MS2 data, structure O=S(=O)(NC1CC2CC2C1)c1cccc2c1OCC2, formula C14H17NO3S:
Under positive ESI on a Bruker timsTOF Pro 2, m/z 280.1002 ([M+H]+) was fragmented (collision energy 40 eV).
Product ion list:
77.0393, 6 [C6H5+] / 79.0547, 23 [C6H7+] / 81.0707, 40 [C6H9+] / 91.0548, 100 [C7H7+] / 107.0494, 5 [C7H7O+] / 119.0499, 61 [C8H7O+] / 135.0444, 17 / 183.0111, 17 [C8H7O3S+]
